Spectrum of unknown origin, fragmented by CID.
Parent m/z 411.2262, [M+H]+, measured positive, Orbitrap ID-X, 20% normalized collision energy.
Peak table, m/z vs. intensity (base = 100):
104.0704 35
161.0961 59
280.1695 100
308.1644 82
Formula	C24H30N2O4
Smiles	C(=O)(CCNC(=O)C(Cc1ccccc1)NC(=O)c1ccc(C(C)(C)C)cc1)OC
